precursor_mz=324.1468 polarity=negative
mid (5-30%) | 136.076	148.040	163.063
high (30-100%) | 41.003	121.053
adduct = [M-H]-
formula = C17H19N5O2
smiles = COc1ccc(NC(=O)CCNc2cnc3cnccn23)c(C)c1
name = 3-({IMIDAZO[1,2-A]PYRAZIN-3-YL}AMINO)-N-(4-METHOXY-2-METHYLPHENYL)PROPANAMIDE
instrument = Orbitrap ID-X
collision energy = NCE 60%
